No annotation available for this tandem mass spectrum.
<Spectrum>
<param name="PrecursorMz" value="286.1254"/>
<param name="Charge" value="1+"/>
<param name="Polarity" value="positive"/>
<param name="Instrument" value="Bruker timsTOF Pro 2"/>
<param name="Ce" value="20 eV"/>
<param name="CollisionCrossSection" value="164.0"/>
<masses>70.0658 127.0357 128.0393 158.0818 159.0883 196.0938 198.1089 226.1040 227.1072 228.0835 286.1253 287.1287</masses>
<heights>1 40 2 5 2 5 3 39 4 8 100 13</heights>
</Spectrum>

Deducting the [M+H]+ adduct from the precursor gives 286.1254 - 1.0073 = 285.1181 Da.
24 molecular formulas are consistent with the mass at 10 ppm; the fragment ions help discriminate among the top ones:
C9H15N7O4 -1.5 ppm, 84%
C14H17F2NO3 +1.7 ppm, 88%
C10H24NO4PS +6.2 ppm, 86%
C9H20FN3O4S +8.0 ppm, 89%
Coverage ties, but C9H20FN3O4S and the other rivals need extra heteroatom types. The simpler C14H17F2NO3 is right (+1.7 ppm; RDBE 6).
Formulas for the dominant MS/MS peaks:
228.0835 C11H12F2NO2+, loss of C3H6O
226.1040 C12H14F2NO+, loss of C2H4O2
196.0938 C11H12F2N+, loss of C3H6O3
158.0818 C7H12NO3+, loss of C7H6F2
127.0357 C7H5F2+, loss of C7H13NO3
Annotation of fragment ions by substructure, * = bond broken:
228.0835 *C(CN(*)Cc1cccc(F)c1F)C(=O)OC
226.1040 *C1CN(Cc2cccc(F)c2F)CC(C)O1
196.0938 *CN(Cc1cccc(F)c1F)CC(*)C
158.0818 *N1CC(C)OC(C(=O)OC)C1
It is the C14H17F2NO3 compound drawn as COC(=O)C1CN(Cc2cccc(F)c2F)CC(C)O1.
